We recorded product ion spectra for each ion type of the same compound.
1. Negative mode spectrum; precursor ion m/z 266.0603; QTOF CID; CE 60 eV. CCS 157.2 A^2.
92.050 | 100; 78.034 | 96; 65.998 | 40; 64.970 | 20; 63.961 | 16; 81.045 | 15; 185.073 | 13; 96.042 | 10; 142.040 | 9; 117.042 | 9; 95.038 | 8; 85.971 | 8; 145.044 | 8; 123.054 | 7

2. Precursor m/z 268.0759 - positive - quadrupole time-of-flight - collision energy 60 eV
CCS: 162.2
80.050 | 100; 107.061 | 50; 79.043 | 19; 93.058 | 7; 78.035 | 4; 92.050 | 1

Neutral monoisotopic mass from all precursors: 267.0676 from 266.0603 as [M-H]-; 267.0686 from 268.0759 as [M+H]+.
formula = C11H13N3O3S
fragments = from the [M+H]+ precursor, 107.061 C6H7N2+, 93.058 C6H7N+, 80.050 C5H6N+, 79.043 C5H5N+, 78.035 C5H4N+
name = 3,5-dimethyl-N-[(pyridin-4-yl)methyl]-1,2-oxazole-4-sulfonamide
smiles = Cc1noc(C)c1S(=O)(=O)NCc1ccncc1
